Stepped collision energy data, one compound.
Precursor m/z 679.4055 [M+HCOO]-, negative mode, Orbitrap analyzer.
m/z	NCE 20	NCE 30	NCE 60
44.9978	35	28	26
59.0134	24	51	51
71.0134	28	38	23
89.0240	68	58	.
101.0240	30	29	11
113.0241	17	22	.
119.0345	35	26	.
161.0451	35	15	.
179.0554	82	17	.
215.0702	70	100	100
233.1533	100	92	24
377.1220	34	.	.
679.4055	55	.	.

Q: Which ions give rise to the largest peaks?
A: 233.1533 C15H21O2-, 179.0554 C6H11O6-, 161.0451 C6H9O5-, 119.0345 C4H7O4-, 113.0241 C5H5O3-, 101.0240 C4H5O3-, 89.0240 C3H5O3-, 71.0134 C3H3O2-
Q: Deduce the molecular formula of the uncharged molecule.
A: C36H58O9
Q: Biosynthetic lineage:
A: Terpenoids > Triterpenoids > Cucurbitane triterpenoids
Q: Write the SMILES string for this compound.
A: CC(CC=CC(C)(C)O)C1CCC2(C)C3C(OC4OC(CO)C(O)C(O)C4O)C=C4C(CCC(O)C4(C)C)C3(C=O)CCC12C
Q: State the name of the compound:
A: Momordicoside L
